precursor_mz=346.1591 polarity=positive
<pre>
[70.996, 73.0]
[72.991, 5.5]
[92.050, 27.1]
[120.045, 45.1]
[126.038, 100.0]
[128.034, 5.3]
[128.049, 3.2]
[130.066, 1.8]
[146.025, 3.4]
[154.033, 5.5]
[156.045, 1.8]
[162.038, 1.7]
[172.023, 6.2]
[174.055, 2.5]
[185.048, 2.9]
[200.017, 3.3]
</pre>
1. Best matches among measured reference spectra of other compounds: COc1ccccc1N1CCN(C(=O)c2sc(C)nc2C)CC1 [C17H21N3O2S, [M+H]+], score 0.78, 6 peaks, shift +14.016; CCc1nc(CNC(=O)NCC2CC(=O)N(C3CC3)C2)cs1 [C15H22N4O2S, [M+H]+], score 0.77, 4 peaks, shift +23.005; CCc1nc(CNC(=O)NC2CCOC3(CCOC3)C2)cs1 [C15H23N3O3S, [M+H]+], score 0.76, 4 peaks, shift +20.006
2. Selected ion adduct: [M+H]+
3. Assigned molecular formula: C18H23N3O2S
4. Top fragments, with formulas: 126.038 C6H8NS+; 120.045 C7H6NO+; 92.050 C6H6N+
5. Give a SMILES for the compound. CCc1nc(CC(=O)Nc2ccccc2C(=O)NC(C)CC)cs1
6. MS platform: Bruker timsTOF Pro 2
7. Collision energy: 60 eV
8. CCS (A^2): 187.7
